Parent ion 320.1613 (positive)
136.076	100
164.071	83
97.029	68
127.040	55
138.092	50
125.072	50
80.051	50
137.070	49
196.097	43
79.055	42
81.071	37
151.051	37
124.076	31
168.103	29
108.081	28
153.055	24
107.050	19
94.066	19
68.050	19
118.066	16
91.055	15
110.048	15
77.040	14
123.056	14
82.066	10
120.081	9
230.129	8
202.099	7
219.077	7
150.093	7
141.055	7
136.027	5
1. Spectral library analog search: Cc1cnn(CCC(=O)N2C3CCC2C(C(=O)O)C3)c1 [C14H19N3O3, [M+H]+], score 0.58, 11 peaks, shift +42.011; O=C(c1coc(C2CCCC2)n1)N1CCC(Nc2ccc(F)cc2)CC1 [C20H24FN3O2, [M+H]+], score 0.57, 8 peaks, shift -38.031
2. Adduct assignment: [M+H]+
3. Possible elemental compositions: C16H21N3O4 (+2.6 ppm), C15H26ClNO4 (-3.2 ppm), C16H22ClN5 (-7.4 ppm), C9H18FN9O3 (+7.4 ppm); 30 CHNOPSFCl formulas within 10 ppm
4. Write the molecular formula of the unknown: C16H21N3O4
5. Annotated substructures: amide, methoxy, pyridine, pyrrolidine
6. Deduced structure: C1C(C(=O)Nc2ccc(OC)nc2)C2CCC1N2C(=O)COC
7. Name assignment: 7-(2-methoxyacetyl)-N-(6-methoxypyridin-3-yl)-7-azabicyclo[2.2.1]heptane-2-carboxamide
8. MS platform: Bruker timsTOF Pro 2
9. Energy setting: 40 eV
10. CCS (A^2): 175.5
